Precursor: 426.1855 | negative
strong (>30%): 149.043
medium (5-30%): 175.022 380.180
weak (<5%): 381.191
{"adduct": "[M+HCOO]-", "neutral_mass": "381.1875", "candidate_formulas": "C22H27N3OS (-0.5 ppm), C17H27F4N3S (+2.9 ppm), C23H28NO2P (+4.0 ppm), C17H22F3N7 (-4.1 ppm); 60 CHNOPSFCl formulas within 10 ppm", "formula": "C22H27N3OS", "neutral_losses": "CH2O2 (formic acid from the adduct) to 380.180", "groups": "amide, thioether, benzene ring, pyridine, piperidine", "smiles": "C1(C(=O)NCCC2CCN(c3ccncc3)CC2)CCSc2ccccc21", "instrument": "Bruker timsTOF Pro 2", "collision_energy": "40 eV", "ccs": "208.1"}
